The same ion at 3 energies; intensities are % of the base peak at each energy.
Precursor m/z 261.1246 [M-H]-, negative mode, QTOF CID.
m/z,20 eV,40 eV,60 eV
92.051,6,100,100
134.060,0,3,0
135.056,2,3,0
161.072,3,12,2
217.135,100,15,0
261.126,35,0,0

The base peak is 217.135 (C13H17N2O-) when the collision energy is low and 92.051 (C6H6N-) when it is high.
Question: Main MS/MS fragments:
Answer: 217.135 C13H17N2O-, 161.072 C9H9N2O-, 92.051 C6H6N-
Question: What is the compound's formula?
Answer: C14H18N2O3
Question: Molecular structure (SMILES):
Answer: Cc1cncc(C(=O)N2CC(C(=O)O)CCC2C)c1
